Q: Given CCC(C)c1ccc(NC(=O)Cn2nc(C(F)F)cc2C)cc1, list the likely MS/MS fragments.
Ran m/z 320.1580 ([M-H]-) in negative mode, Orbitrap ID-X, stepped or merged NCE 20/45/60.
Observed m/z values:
320.158, 100%
125.051, 72% <C6H6FN2->
145.058, 17% <C6H7F2N2->
171.037, 10%
151.030, 10%
111.036, 9% <C5H4FN2->
131.042, 8% <C5H5F2N2->
105.045, 7% <C6H5N2->
148.112, 5% <C10H14N->
78.034, 2% <C5H4N->
